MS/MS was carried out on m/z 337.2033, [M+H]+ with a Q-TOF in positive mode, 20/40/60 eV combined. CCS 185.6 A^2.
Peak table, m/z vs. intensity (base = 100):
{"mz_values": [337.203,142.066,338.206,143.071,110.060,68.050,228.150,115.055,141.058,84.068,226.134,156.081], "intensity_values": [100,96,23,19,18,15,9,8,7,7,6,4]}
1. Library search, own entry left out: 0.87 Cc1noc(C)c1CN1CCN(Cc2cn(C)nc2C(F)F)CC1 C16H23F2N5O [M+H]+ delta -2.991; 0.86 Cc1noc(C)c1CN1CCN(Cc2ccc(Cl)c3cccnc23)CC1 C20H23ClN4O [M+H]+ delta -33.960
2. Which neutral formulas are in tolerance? C19H29ClN2O (-2.4 ppm), C20H24N4O (+3.0 ppm), C16H30ClFN2O2 (-5.8 ppm), C15H24F4N4 (+6.9 ppm); 24 CHNOPSFCl formulas within 10 ppm
3. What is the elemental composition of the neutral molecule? C20H24N4O
4. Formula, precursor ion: C20H25N4O+
5. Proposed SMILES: Cc1noc(C)c1CN1CCN(Cc2cccc3cccnc23)CC1
